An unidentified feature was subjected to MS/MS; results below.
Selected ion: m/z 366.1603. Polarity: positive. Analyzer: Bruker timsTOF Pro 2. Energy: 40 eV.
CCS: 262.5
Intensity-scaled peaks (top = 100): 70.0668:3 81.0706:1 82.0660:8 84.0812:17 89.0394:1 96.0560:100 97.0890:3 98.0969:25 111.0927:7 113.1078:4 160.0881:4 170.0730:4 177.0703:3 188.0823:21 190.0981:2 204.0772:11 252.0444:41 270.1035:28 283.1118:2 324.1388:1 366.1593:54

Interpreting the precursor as [M+H]+ gives M = 366.1603 - 1.0073, i.e. 365.1530 Da.
69 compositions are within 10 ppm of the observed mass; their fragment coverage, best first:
C16H23N5O3S +2.4 ppm, 100%
C17H16FN9 +4.8 ppm, 100%
C24H19N3O +0.6 ppm, 96%
Coverage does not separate C16H23N5O3S from C17H16FN9; the formula is C16H23N5O3S (+2.4 ppm, RDBE 8).
Identify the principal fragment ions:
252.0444 C10H10N3O3S+, loss of C6H14N2
188.0823 C10H10N3O+, loss of C6H14N2O2S
160.0881 C9H10N3+, loss of C7H14N2O3S
113.1078 C6H13N2+, loss of C10H11N3O3S
111.0927 C6H11N2+, loss of C10H13N3O3S
98.0969 C6H12N+, loss of C10H12N4O3S
96.0560 C4H6N3+, loss of C12H18N2O3S
84.0812 C5H10N+, loss of C11H14N4O3S; tetrahydropyridinium (piperidine type)
82.0660 C5H8N+, loss of C11H16N4O3S
Fragment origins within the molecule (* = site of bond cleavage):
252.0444 *S(=O)(=O)c1ccc(OCc2ncnn2C)cc1
188.0823 *c1ccc(OCc2ncnn2C)cc1
113.1078 *NCC1CCCNC1
111.0927 *NCC1CCCNC1
Formula C16H23N5O3S - structure Cn1ncnc1COc1ccc(S(=O)(=O)NCC2CCCNC2)cc1.
The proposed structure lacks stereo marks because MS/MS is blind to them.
